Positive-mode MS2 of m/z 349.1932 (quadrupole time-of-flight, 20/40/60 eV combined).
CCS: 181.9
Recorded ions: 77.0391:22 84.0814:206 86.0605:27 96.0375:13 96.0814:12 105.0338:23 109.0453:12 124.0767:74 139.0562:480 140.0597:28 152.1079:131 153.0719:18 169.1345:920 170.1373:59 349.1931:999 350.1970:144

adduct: [M+H]+
formula: C19H25FN2O3
smiles: COc1ccc(CCC(=O)N2CCC(N3CCCC3=O)CC2)cc1F
name: 1-{1-[3-(3-fluoro-4-methoxyphenyl)propanoyl]piperidin-4-yl}pyrrolidin-2-one
